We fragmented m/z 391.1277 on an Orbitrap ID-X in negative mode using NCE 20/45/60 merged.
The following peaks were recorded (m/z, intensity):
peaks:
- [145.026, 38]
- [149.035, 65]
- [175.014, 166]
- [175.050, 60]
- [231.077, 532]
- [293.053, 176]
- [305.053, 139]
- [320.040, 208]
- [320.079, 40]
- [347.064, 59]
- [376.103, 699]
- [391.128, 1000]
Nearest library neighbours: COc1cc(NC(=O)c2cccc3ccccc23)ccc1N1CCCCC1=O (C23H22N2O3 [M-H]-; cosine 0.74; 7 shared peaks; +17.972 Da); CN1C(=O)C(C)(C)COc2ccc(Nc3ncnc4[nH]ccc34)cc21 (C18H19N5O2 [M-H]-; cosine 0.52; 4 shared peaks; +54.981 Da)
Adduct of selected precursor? [M-H]-
Which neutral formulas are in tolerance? C11H21F4N6O3P (+0.2 ppm), C20H19F3N2O3 (+0.5 ppm), C23H21FN2OS (-2.3 ppm), C28H21Cl (+4.6 ppm); 75 CHNOPSFCl formulas within 5 ppm
Proposed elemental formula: C20H19F3N2O3
What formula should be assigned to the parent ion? C20H18F3N2O3-
Molecular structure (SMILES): COc1ccc(NC(=O)c2cccc(C(F)(F)F)c2)cc1N1CCCCC1=O
